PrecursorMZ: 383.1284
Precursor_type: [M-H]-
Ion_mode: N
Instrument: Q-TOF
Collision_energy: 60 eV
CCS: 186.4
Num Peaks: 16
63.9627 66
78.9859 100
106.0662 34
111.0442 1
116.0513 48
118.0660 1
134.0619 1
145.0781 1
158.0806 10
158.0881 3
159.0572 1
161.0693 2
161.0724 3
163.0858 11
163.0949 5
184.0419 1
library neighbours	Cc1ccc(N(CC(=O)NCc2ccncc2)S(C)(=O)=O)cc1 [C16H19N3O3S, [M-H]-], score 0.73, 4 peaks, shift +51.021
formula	C17H24N2O6S
fragments	163.0858 C9H11N2O-; 158.0806 C7H12NO3-; 116.0513 C8H6N-; 106.0662 C7H8N-; 78.9859 CH3O2S-; 63.9627 O2S-
groups	carboxylic acid, amide, aniline nitrogen, sulfonamide, benzene ring
smiles	Cc1ccccc1N(CC(=O)NC1(CC(=O)O)CCOCC1)S(C)(=O)=O
